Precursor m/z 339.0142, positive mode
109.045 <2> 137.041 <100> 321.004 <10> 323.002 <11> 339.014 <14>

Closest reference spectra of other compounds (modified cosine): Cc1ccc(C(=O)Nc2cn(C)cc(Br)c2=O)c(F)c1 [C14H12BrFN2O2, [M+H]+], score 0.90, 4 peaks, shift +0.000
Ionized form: [M+H]+
What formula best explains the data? C14H12BrFN2O2
Label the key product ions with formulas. 321.004 C14H11BrFN2O+; 137.041 C8H6FO+
Propose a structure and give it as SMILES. Cc1cc(F)ccc1C(=O)Nc1cn(C)cc(Br)c1=O
Instrument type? Bruker timsTOF Pro 2
Collision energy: 20 eV
Collision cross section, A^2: 167.8
